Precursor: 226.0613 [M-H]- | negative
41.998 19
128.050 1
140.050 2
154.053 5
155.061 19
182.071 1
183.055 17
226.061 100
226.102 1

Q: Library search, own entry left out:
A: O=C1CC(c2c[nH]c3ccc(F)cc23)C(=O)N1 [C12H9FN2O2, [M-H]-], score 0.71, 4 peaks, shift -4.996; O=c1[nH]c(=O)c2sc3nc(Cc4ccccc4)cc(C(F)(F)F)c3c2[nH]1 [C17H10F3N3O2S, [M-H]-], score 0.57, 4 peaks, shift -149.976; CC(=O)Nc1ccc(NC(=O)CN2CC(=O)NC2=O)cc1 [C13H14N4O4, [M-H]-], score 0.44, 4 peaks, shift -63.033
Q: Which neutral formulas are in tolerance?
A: C7H10ClN7 (-0.2 ppm), C9H13ClF3N (-1.3 ppm), C12H9N3O2 (-4.0 ppm), C5H14FN5S2 (+4.9 ppm); 5 CHNOPSFCl formulas within 5 ppm
Q: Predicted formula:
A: C12H9N3O2
Q: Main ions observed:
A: 183.055 C11H7N2O-; 155.061 C10H7N2-; 154.053 C10H6N2-; 41.998 CNO-
Q: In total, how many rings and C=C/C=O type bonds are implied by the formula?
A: 10
Q: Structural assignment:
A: O=c1[nH]c(O)c(C=C2C=Nc3ccccc32)[nH]1
Q: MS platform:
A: Orbitrap ID-X
Q: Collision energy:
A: merged NCE 20/45/60
